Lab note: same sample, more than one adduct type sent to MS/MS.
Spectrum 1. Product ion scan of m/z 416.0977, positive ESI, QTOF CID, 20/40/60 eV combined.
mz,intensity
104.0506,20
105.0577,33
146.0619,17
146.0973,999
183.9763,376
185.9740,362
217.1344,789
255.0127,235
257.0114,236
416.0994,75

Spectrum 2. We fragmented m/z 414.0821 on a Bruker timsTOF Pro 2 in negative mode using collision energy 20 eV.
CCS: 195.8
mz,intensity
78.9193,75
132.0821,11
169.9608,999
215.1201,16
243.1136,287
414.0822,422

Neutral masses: 415.0904 from 416.0977 as [M+H]+; 415.0894 from 414.0821 as [M-H]-.
Chemical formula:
C20H22BrN3O2
What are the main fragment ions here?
from the [M-H]- precursor, 243.1136 C14H15N2O2-; 169.9608 C6H5BrN-; 78.9193 Br-
In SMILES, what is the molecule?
CN(CC(=O)Nc1ccc2c(c1)CCC2)CC(=O)Nc1ccccc1Br
